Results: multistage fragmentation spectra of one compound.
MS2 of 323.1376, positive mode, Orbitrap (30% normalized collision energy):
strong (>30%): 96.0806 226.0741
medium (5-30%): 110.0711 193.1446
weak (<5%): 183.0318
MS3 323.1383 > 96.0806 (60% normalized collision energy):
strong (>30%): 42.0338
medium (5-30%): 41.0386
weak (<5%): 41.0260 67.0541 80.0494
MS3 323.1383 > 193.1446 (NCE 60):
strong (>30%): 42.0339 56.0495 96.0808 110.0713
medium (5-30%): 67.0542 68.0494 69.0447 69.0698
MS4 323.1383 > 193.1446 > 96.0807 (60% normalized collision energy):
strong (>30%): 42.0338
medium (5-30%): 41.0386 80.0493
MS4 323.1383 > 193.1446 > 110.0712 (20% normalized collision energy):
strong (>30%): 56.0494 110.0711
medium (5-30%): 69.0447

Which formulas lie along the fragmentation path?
C14H20ClN6O+ -(C8H10ClN5O)-> C6H10N+
C14H20ClN6O+ -(C4H3ClN2O)-> C10H17N4+ -(C4H7N3)-> C6H10N+
C14H20ClN6O+ -(C4H3ClN2O)-> C10H17N4+ -(C5H9N)-> C5H8N3+
Adduct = [M+H]+
Formula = C14H19ClN6O
Smiles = Cc1nnc(CN2CCC(Oc3ncc(Cl)cn3)CC2)n1C
